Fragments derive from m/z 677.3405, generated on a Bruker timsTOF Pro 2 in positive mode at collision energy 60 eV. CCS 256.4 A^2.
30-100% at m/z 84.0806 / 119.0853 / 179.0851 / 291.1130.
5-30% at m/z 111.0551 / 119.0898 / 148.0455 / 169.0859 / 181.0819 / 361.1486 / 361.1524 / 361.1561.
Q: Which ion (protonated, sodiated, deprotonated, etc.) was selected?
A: [2M+H]+
Q: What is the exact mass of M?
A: 338.1664
Q: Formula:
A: C17H26N2O3S
Q: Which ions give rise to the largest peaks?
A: 179.0851 C6H15N2O2S+; 119.0853 C9H11+; 84.0806 C5H10N+
Q: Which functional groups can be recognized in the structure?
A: amide; sulfonamide; benzene ring; piperidine
Q: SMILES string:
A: CNS(=O)(=O)C1CCCN(C(=O)CCc2ccc(C)cc2C)C1
Q: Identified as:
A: 1-[3-(2,4-dimethylphenyl)propanoyl]-N-methylpiperidine-3-sulfonamide
